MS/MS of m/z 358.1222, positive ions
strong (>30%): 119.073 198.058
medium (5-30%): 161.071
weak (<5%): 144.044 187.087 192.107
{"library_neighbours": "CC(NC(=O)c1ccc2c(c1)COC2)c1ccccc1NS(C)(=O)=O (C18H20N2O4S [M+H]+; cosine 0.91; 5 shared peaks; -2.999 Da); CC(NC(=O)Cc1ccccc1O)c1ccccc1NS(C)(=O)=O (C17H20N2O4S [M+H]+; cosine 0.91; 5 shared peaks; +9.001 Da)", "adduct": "[M+H]+", "candidate_formulas": "C12H18F3N3O6 (+0.4 ppm), C18H19N3O3S (+0.6 ppm), C17H21ClFNO4 (+1.7 ppm), C11H16FN9O2S (+4.9 ppm); 43 CHNOPSFCl formulas within 5 ppm", "formula": "C18H19N3O3S", "fragments": "198.058 C9H12NO2S+; 161.071 C9H9N2O+; 119.073 C8H9N+", "smiles": "CC(NC(=O)c1cccc(CC#N)c1)c1ccccc1NS(C)(=O)=O", "instrument": "Orbitrap ID-X", "collision_energy": "NCE 15%"}
